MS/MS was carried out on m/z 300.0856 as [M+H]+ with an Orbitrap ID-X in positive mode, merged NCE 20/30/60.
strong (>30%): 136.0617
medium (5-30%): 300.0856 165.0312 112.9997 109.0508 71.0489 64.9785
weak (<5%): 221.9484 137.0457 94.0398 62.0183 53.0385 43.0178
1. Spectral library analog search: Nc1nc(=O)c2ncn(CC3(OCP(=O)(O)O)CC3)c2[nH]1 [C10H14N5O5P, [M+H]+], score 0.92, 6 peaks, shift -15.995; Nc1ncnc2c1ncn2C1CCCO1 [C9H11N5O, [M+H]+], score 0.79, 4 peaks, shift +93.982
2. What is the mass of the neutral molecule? 299.0783
3. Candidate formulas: C10H14N5O4P (-0.1 ppm), C11H14ClN5O3 (-0.6 ppm), C9H10FN7O4 (+1.7 ppm); 21 CHNOPSFCl formulas within 5 ppm
4. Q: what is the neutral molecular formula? C10H14N5O4P
5. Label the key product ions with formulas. 165.0312 C5H10O4P+; 136.0617 C5H6N5+; 112.9997 CH6O4P+; 71.0489 C4H7O+; 64.9785 H2O2P+; 53.0385 C4H5+
6. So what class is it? Imidazopyrimidines / Purines and purine derivatives
7. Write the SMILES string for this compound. c1nc2cnc(N)nc2n1CC1(OCP(=O)(O)O)CC1
8. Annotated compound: Besifovir
